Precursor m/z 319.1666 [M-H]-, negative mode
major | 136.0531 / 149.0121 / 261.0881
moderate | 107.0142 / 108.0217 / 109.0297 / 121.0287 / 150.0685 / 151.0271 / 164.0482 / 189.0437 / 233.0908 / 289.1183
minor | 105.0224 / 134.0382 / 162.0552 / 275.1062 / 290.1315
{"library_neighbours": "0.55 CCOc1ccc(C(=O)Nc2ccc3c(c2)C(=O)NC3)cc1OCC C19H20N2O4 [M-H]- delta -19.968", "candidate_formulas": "C17H24N2O4 (+0.8 ppm), C14H25FN2O5 (-2.7 ppm), C18H20N6 (-3.3 ppm), C15H29FN2S2 (-5.4 ppm), C20H26ClF (+9.9 ppm); 27 CHNOPSFCl formulas within 10 ppm", "formula": "C17H24N2O4", "rdbe": "7", "smiles": "CCOc1ccc(C(=O)NC2CCC(=O)N(C)C2)cc1OCC", "name": "3,4-diethoxy-N-(1-methyl-6-oxopiperidin-3-yl)benzamide", "instrument": "Bruker timsTOF Pro 2", "collision_energy": "40 eV", "ccs": "188.6"}
